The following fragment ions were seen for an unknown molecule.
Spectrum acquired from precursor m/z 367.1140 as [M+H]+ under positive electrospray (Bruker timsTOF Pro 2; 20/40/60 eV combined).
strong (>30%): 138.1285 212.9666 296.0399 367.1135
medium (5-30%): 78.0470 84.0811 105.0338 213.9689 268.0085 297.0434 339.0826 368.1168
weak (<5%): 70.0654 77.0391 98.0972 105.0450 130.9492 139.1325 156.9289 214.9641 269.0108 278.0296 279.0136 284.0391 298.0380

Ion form [M+H]+; neutral M computed as 367.1140 - 1.0073 = 366.1067.
Elemental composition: C16H23BrN4O, +3.3 ppm, RDBE 7.
Fragments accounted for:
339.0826 C14H20BrN4O+, loss of ethylene (C2H4)
296.0399 C12H15BrN3O+, loss of pyrrolidine (C4H9N)
279.0136 C12H12BrN2O+, loss of C4H12N2
268.0085 C10H11BrN3O+, loss of C6H13N
212.9666 C7H6BrN2O+, loss of C9H18N2
138.1285 C9H16N+, loss of C7H8BrN3O
84.0811 C5H10N+, loss of C11H14BrN3O
78.0470 C6H6+, loss of C10H18BrN4O
77.0391 C6H5+, loss of C10H19BrN4O
Substructures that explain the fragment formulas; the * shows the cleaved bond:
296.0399 *C1CCN(C(=O)c2[nH]nc(C3CC3)c2Br)C1C
268.0085 *CN(C(=O)c1[nH]nc(C2CC2)c1Br)C(*)C
212.9666 *C(=O)c1[nH]nc(C2CC2)c1Br
138.1285 *CCC(C(*)C)N1CCCC1
The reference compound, CC1C(N2CCCC2)CCN1C(=O)c1[nH]nc(C2CC2)c1Br, has the formula C16H23BrN4O.
